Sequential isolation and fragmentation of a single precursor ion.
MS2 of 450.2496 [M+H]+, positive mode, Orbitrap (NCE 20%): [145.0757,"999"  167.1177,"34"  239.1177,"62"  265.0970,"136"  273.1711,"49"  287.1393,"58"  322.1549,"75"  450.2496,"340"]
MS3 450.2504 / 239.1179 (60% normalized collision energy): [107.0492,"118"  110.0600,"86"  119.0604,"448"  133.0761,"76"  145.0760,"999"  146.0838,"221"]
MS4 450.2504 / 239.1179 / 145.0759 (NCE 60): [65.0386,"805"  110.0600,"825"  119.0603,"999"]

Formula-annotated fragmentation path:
C25H32N5O3+, minus C10H17N3O2 gives C15H15N2O+, minus C6H6O gives C9H9N2+
Formula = C25H31N5O3
Smiles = Cc1ccc2nc(COc3ccccc3C(=O)NCCCN3CCCC(C(N)=O)C3)cn2c1
